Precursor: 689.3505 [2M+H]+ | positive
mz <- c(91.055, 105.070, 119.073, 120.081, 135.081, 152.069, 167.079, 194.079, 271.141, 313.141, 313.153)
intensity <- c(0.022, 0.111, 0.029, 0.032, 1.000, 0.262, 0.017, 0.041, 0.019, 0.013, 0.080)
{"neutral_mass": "344.1712", "formula": "C17H23F3N2O2", "fragments": "194.079 C8H11F3NO+, 152.069 C6H9F3N+, 135.081 C9H11O+", "rdbe": "6", "smiles": "COCc1ccc(CNC2CCC(C(F)(F)F)N(C(C)=O)C2)cc1", "instrument": "Bruker timsTOF Pro 2", "collision_energy": "60 eV", "ccs": "242.7"}
